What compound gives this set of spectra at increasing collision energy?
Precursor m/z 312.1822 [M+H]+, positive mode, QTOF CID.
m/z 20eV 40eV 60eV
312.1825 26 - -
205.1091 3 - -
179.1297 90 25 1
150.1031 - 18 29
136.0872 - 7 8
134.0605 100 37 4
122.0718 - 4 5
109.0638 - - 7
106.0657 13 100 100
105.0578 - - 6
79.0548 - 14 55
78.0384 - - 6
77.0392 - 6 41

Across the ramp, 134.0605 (C8H8NO+) is the base peak at the low end and 106.0657 (C7H8N+) at the high end.
{"fragments": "179.1297 C9H15N4+, 150.1031 C8H12N3+, 134.0605 C8H8NO+, 106.0657 C7H8N+, 77.0392 C6H5+", "formula": "C17H21N5O", "smiles": "c1(C2CCCN(C(=O)c3cc[nH]c3C3CC3)C2)ccnc(N)n1"}
